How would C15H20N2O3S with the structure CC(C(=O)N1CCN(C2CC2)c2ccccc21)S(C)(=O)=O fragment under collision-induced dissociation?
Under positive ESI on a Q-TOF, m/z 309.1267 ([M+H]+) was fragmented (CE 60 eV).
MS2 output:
173.1080:999 171.0924:109 159.0914:95 158.0846:139 145.0766:357 144.0815:165 131.0609:196 130.0655:167
Collision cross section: 163.6
